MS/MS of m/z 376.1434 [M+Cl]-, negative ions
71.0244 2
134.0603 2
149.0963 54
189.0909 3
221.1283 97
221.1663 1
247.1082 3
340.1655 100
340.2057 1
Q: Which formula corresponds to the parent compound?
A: C19H23N3O3
Q: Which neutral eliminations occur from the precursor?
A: ClH (hydrogen chloride) to 340.1655
Q: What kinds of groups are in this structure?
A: amide; urea; benzene ring
Q: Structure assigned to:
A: 2-[(2-isopropyl-5-methylphenoxy)acetyl]-N-phenylhydrazinecarboxamide
Q: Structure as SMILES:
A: Cc1ccc(C(C)C)c(OCC(=O)NNC(=O)Nc2ccccc2)c1
Q: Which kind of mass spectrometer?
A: Orbitrap ID-X
Q: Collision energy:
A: NCE 20
